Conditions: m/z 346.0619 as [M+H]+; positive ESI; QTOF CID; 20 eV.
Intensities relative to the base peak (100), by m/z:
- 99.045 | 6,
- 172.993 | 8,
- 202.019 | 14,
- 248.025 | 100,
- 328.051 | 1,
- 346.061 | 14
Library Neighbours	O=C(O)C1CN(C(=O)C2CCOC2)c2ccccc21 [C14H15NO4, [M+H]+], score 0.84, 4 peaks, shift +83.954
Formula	C15H17Cl2NO4
Precursor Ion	C15H18Cl2NO4+
Fragments	248.025 C10H12Cl2NO2+, 202.019 C9H10Cl2N+, 172.993 C8H7Cl2+, 99.045 C5H7O2+
Name	2-{N-[2-(2,4-dichlorophenyl)ethyl]-1-(oxolan-3-yl)formamido}acetic acid
Smiles	O=C(O)CN(CCc1ccc(Cl)cc1Cl)C(=O)C1CCOC1
